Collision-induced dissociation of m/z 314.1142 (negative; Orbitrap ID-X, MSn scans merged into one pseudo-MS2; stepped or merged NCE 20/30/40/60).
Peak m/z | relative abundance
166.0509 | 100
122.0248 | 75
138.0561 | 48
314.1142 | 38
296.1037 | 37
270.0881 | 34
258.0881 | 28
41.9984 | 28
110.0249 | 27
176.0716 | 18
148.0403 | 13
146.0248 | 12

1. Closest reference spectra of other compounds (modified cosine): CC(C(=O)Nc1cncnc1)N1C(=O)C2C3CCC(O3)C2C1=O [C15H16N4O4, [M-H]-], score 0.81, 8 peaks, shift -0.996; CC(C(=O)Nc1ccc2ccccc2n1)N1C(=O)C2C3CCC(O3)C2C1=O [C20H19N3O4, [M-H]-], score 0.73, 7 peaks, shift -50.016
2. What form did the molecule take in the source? [M-H]-
3. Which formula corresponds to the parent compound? C16H17N3O4
4. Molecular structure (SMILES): CC(C(=O)Nc1ccncc1)N1C(=O)C2C3CCC(O3)C2C1=O
